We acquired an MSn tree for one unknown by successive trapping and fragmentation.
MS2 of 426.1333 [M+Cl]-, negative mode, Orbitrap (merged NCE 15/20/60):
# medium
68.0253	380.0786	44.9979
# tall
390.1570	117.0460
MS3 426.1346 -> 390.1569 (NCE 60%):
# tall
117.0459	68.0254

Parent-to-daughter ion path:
C21H21ClN5O3- -(ClH)-> C21H20N5O3-
Formula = C21H21N5O3
Smiles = Cc1c(NC(=O)c2ccc(-n3cnnc3)cc2)cccc1C(=O)N1CCOCC1
